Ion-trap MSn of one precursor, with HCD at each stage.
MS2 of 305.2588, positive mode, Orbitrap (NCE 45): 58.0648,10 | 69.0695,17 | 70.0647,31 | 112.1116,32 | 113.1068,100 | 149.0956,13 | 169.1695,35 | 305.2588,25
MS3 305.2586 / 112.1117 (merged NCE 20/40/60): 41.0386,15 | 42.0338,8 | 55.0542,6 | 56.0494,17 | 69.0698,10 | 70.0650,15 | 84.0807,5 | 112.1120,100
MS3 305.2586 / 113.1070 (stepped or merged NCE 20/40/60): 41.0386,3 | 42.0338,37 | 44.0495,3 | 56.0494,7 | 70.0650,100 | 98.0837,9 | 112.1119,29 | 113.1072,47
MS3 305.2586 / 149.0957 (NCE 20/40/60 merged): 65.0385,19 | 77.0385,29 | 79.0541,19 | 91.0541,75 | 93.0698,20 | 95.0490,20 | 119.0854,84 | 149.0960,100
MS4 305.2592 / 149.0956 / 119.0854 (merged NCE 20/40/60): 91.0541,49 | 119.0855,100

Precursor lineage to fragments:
C19H33N2O+, minus C12H19NO gives C7H14N+
C19H33N2O+, minus C13H20O gives C6H13N2+
C19H33N2O+, minus C9H20N2 gives C10H13O+, minus CH2O gives C9H11+
Which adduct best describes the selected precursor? [M+H]+. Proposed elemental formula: C19H32N2O. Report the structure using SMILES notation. Cc1ccc(C)c(OCCCCCN2CCN(C)CC2)c1C. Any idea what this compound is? 5-(4-methyl-1-piperazinyl)pentyl 2,3,6-trimethylphenyl ether.
